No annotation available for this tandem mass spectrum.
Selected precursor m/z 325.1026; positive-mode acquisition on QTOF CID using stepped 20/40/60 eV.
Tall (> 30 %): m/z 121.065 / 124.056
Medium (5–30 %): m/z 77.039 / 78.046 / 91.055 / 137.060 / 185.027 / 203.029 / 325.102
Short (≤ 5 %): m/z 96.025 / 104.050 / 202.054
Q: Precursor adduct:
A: [M+H]+
Q: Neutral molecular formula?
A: C15H17FN2O3S
Q: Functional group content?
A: methoxy; sulfonamide; benzene ring; pyridine; aryl fluoride
Q: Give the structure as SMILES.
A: COc1ccc(S(=O)(=O)NC(C)c2ncccc2F)c(C)c1
